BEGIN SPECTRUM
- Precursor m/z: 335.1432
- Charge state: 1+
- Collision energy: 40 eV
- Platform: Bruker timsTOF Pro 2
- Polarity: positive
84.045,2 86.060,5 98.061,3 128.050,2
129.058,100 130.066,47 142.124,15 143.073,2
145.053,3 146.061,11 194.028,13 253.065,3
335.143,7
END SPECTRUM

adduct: [M+H]+
formula: C17H22N2O3S
fragments: 194.028 C9H8NO2S+, 142.124 C8H16NO+, 130.066 C9H8N+, 129.058 C9H7N+, 86.060 C4H8NO+
smiles: CC(C)CC1COCCN1S(=O)(=O)c1cccc2ncccc12
